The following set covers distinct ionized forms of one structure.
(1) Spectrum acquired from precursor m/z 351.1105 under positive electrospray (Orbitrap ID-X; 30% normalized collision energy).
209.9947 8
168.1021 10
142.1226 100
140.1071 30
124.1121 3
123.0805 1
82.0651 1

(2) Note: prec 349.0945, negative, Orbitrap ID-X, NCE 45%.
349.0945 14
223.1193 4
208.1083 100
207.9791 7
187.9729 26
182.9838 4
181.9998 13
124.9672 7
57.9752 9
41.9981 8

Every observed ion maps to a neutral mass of 350.1032 from 351.1105 as [M+H]+; 350.1018 from 349.0945 as [M-H]-.
formula: C13H17F3N4O2S
fragments: from the [M+H]+ precursor, 209.9947 C5H3F3N3OS+; 168.1021 C9H14NO2+; 142.1226 C8H16NO+; 140.1071 C8H14NO+; 124.1121 C8H14N+
smiles: O=C(Nc1nnc(CC(F)(F)F)s1)N1CCCC1C1CCCO1
